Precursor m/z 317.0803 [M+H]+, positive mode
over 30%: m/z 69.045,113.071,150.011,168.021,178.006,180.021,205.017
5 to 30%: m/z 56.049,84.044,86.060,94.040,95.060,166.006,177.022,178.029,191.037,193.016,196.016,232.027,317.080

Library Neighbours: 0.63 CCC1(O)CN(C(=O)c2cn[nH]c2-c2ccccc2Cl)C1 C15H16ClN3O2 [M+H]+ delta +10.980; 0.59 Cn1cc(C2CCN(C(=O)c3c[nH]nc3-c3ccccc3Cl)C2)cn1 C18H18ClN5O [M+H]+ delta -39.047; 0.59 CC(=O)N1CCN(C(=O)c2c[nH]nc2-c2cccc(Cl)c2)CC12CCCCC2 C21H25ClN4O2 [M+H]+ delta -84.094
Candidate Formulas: C7H15Cl2FN8O (+0.1 ppm), C8H12F4N6OS (+0.3 ppm), C18H14F2OS (-1.0 ppm), C15H13ClN4O2 (+1.0 ppm), C21H13FS (+2.6 ppm); 37 CHNOPSFCl formulas within 5 ppm
Formula: C15H13ClN4O2
Precursor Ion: C15H14ClN4O2+
Fragments: 232.027 C11H7ClN3O+; 205.017 C10H6ClN2O+; 177.022 C9H6ClN2+; 94.040 C4H4N3+; 86.060 C4H8NO+
Smiles: Clc1ccc2c(c1)C=Nc1c(ncnc1N1CCOCC1)O2
Name: 8-chloro-4-(4-morpholinyl)pyrimido[4,5-b][1,4]benzoxazepine
Instrument: Orbitrap ID-X
Collision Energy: NCE 60
